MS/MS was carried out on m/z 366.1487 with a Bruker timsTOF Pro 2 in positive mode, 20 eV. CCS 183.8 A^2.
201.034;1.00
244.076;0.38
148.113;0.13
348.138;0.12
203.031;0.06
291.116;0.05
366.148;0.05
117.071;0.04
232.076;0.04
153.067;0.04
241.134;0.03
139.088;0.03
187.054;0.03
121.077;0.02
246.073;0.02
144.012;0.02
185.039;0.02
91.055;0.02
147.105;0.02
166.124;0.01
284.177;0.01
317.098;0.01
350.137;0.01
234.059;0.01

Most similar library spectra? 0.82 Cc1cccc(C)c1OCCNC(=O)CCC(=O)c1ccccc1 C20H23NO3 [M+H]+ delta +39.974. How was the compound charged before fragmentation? [M+H]+. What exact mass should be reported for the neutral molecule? 365.1409. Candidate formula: C17H23N3O4S. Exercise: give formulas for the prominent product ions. 348.138 C17H22N3O3S+; 291.116 C15H19N2O2S+; 148.113 C10H14N+. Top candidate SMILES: CNC(=O)c1cc(S(=O)(=O)N(C)CC(O)Cc2ccccc2)cn1C.
